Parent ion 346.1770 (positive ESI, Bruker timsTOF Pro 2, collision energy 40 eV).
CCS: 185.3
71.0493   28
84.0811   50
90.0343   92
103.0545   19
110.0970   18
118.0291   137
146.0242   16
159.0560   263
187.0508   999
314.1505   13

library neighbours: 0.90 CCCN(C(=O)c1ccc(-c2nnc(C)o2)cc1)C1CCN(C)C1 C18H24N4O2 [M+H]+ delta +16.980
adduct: [M+H]+
neutral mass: 345.1689
formula: C18H23N3O4
fragments: 187.0508 C10H7N2O2+; 159.0560 C9H7N2O+; 118.0291 C7H4NO+; 90.0343 C6H4N+; 84.0811 C5H10N+
smiles: COCC1CN(C(=O)c2cccc(-c3nnc(C)o3)c2)CC(C)(C)O1
